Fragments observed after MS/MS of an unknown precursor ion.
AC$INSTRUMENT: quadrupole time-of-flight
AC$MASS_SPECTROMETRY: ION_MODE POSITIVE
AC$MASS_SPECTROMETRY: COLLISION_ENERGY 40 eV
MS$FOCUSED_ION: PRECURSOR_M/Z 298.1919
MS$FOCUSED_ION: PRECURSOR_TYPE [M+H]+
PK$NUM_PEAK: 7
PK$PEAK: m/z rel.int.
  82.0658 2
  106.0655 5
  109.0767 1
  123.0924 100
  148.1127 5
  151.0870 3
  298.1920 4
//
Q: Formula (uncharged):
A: C18H23N3O
Q: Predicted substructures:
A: amide; benzene ring; pyrazole
Q: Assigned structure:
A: c1(C)nn(C)c(C)c1CC(=O)Nc1cccc2c1CCCC2
